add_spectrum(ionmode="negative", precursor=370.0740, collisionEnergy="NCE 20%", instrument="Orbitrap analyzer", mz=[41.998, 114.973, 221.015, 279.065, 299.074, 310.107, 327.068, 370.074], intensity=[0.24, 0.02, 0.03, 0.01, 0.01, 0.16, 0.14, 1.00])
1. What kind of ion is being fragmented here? [M-H]-
2. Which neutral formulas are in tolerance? C20H18FNOS2 (-0.3 ppm), C14H17F4NO4S (-0.4 ppm), C19H17NO5S (-4.0 ppm); 67 CHNOPSFCl formulas within 5 ppm
3. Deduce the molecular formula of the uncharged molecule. C19H17NO5S
4. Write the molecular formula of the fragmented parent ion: C19H16NO5S-
5. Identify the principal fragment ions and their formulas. 327.068 C18H15O4S-; 310.107 C18H16NO4-; 41.998 CNO-
6. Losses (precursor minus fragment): CHNO (isocyanic acid) to 327.068
7. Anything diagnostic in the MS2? 41.998 = cyanate
8. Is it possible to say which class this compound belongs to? Organooxygen compounds / Carbonyl compounds
9. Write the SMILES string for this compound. COc1cccc(C(=O)COc2ccc(CC3SC(=O)NC3=O)cc2)c1
